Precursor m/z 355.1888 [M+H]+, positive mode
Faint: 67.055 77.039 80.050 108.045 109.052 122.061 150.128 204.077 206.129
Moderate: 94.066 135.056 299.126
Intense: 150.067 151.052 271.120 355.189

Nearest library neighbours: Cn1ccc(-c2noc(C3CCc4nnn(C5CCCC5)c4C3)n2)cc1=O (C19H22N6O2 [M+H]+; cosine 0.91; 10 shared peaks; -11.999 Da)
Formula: C18H22N6O2
Which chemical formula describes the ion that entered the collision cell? C18H23N6O2+
Neutral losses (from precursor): C4H8 (butene) to 299.126
Annotated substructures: pyridine
Predicted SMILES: CC(C)Cn1nnc2c1CC(c1nc(-c3ccn(C)c(=O)c3)no1)CC2
Which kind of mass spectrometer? Bruker timsTOF Pro 2
Energy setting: 20/40/60 eV combined
Collision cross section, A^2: 187.2
